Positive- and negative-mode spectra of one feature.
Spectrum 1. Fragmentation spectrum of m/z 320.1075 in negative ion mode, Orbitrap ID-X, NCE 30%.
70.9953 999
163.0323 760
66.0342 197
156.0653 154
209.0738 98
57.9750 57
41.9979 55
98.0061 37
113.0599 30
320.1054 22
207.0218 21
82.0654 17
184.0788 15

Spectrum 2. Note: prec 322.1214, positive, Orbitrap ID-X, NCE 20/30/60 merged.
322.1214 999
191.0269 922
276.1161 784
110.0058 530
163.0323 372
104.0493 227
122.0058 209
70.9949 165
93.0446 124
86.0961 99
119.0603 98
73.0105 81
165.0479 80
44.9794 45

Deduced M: 321.1148 from 320.1075 as [M-H]-, 321.1141 from 322.1214 as [M+H]+.
Q: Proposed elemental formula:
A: C15H19N3O3S
Q: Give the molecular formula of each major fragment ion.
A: from the [M-H]- precursor, 41.9979 CNO-
Q: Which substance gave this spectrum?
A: EiM08-09945
Q: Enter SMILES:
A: Cc1nc(-n2cccc2)sc1C(=O)NC(CC(C)C)C(=O)O
